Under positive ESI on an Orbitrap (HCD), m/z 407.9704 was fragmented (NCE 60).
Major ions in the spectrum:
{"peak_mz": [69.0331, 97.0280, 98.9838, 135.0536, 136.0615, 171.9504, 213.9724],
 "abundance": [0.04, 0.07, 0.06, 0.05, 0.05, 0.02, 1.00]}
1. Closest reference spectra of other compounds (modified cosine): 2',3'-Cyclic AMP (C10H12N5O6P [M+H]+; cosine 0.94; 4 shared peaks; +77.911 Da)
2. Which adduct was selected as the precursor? [M+H]+
3. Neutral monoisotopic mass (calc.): 406.9630
4. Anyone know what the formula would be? C10H11BrN5O6P
5. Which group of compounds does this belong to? Cyclic purine nucleotides
6. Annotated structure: Nc1ncnc2c1nc(Br)n2C1OC2COP(=O)(O)OC2C1O
7. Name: 8-Br-cAMP
